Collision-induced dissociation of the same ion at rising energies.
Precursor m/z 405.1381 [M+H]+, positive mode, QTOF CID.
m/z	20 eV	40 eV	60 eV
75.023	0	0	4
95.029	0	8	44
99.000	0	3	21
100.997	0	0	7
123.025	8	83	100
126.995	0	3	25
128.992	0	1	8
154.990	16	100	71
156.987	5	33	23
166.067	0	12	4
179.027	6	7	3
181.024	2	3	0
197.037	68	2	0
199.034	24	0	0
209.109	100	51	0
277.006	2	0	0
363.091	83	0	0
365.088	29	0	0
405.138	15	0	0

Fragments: 363.091 C18H17ClFN2O3+, 166.067 C9H9FNO+, 126.995 C6H4ClO+, 123.025 C7H4FO+, 99.000 C5H4Cl+, 95.029 C6H4F+
Formula: C21H22ClFN2O3
Smiles: CC(C)Oc1ccc(Cl)cc1C(=O)N1CCN(C(=O)c2cccc(F)c2)CC1
Name: 1-[5-chloro-2-(propan-2-yloxy)benzoyl]-4-(3-fluorobenzoyl)piperazine
